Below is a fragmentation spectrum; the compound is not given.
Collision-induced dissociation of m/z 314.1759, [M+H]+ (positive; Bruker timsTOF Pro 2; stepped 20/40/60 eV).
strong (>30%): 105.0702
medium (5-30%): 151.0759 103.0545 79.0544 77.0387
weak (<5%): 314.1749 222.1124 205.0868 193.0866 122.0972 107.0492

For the [M+H]+ case the neutral comes to 314.1759 - 1.0073 = 313.1686 Da.
Accurate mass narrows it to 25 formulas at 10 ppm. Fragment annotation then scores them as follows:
C12H23N7OS +0.5 ppm, 100%
C19H23NO3 +2.7 ppm, 100%
C14H24ClN5O +5.4 ppm, 100%
C13H24N5O2P +5.9 ppm, 100%
Parsimony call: C19H23NO3 (+2.7 ppm, RDBE 9) beats C12H23N7OS, which covers the fragments equally but needs more heteroatom kinds.
My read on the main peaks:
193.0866 C11H13O3+, loss of C8H11N
151.0759 C9H11O2+, loss of C10H13NO
105.0702 C8H9+, loss of C11H15NO3
103.0545 C8H7+, loss of C11H17NO3
79.0544 C6H7+, loss of C13H17NO3
77.0387 C6H5+, loss of C13H19NO3; phenyl
Proposed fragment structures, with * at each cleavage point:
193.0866 *C(=O)CCc1ccc(OC)c(OC)c1
151.0759 *Cc1ccc(OC)c(OC)c1
105.0702 *Cc1ccc(C)cc1
103.0545 *Cc1ccc(C)cc1
In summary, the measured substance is O(C)c1cc(CCC(=O)NCc2ccc(C)cc2)ccc1OC, of composition C19H23NO3.
